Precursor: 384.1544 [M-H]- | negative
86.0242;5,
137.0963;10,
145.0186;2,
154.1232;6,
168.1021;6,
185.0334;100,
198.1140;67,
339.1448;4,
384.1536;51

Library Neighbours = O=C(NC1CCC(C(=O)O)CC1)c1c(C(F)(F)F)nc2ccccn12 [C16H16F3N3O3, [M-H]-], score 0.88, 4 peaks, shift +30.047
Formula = C18H22F3N3O3
Fragments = 198.1140 C10H16NO3-, 185.0334 C8H4F3N2-, 168.1021 C9H14NO2-, 154.1232 C9H16NO-, 137.0963 C9H13O-, 86.0242 C3H4NO2-
Smiles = O=C(NC(CO)C(O)C1CCCCC1)c1c(C(F)(F)F)nc2ccccn12
Name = N-(1-cyclohexyl-1,3-dihydroxypropan-2-yl)-2-(trifluoromethyl)imidazo[1,2-a]pyridine-3-carboxamide
Instrument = Bruker timsTOF Pro 2
Collision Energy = stepped 20/40/60 eV
Ccs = 192.5
